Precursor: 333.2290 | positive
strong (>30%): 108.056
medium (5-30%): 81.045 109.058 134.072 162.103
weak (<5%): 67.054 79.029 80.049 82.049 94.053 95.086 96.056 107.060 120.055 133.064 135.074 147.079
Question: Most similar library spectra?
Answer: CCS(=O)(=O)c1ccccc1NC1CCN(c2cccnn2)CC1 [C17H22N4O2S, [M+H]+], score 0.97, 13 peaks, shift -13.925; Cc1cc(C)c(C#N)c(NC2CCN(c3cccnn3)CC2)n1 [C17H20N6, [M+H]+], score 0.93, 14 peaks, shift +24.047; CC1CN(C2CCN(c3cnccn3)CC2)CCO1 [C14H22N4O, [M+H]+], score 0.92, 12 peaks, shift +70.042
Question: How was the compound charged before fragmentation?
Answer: [M+H]+
Question: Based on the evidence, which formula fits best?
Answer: C18H28N4O2
Question: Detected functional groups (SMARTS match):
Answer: amide; alcohol; piperidine
Question: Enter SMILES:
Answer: CN(C(=O)C(O)C1CCCCC1)C1CCN(c2cccnn2)CC1
Question: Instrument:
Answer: Bruker timsTOF Pro 2
Question: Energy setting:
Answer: 60 eV
Question: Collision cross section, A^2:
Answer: 184.4
